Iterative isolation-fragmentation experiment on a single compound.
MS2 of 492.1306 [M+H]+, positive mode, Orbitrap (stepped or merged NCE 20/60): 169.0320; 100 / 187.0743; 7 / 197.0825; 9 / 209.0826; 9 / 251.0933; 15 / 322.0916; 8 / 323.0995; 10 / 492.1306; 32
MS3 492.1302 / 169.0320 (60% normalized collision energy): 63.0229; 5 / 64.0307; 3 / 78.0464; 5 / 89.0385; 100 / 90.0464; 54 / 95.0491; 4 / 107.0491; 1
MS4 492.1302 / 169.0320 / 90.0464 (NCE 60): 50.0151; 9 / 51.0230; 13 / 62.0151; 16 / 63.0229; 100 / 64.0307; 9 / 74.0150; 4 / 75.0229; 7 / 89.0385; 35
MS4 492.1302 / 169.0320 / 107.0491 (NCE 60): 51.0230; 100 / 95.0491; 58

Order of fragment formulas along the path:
C22H21F3N5O3S+, minus C16H18FNO3S gives C6H3F2N4+
FORMULA: C22H20F3N5O3S
SMILES: CS(=O)(=O)c1cccc(CNc2nc(Nc3ccc4c(c3)CCC(=O)N4)ncc2C(F)(F)F)c1
